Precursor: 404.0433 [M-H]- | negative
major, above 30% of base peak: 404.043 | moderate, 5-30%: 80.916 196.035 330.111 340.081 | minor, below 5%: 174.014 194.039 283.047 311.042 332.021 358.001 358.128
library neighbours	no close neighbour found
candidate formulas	C19H16FNO4S2 (+0.2 ppm), C21H12ClN3O4 (-2.6 ppm), C11H13Cl2F4N7O (+2.7 ppm), C16H15ClF3N3O2S (-4.9 ppm); 110 CHNOPSFCl formulas within 5 ppm
formula	C19H16FNO4S2
smiles	Fc1ccccc1NS(=O)(=O)c1c(-c2ccccc2)csc1C(=O)OCC
instrument	Orbitrap ID-X
collision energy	NCE 20
